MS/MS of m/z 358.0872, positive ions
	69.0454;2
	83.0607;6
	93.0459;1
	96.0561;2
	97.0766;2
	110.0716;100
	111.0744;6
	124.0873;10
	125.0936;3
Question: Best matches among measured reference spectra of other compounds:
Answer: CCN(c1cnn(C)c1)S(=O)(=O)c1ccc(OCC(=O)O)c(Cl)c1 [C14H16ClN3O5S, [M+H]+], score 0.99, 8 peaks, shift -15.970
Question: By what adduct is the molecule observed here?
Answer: [M+H]+
Question: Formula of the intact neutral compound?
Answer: C14H16FN3O5S
Question: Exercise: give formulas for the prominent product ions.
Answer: 124.0873 C6H10N3+, 110.0716 C5H8N3+, 83.0607 C4H7N2+
Question: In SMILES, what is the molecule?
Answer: CCN(c1cnn(C)c1)S(=O)(=O)c1ccc(OCC(=O)O)c(F)c1
Question: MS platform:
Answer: Bruker timsTOF Pro 2
Question: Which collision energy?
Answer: 40 eV
Question: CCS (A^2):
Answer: 178.0
